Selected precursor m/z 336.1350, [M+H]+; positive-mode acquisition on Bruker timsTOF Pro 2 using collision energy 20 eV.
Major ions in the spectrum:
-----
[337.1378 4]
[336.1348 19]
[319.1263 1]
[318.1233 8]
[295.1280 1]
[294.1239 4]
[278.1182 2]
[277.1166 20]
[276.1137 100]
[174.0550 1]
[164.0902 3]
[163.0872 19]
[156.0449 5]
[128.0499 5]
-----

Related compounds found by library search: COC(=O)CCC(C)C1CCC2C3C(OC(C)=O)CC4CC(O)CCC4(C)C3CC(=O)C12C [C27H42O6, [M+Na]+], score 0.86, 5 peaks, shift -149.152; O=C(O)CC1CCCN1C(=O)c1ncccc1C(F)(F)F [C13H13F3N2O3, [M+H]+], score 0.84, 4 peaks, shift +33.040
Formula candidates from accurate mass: C13H22ClF4NO2 (+0.6 ppm), C19H17N3O3 (+2.2 ppm), C12H14FN9O2 (+6.8 ppm), C24H17NO (-9.8 ppm); 60 CHNOPSFCl formulas within 10 ppm
Molecular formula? C19H17N3O3
Determine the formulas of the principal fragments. 318.1233 C19H16N3O2+; 276.1137 C17H14N3O+; 163.0872 C9H11N2O+; 156.0449 C10H6NO+; 128.0499 C9H6N+
Tentative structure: COc1ccc(NC(C)=O)c(NC(=O)c2nccc3ccccc23)c1
Chemical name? N-(2-acetamido-5-methoxyphenyl)isoquinoline-1-carboxamide
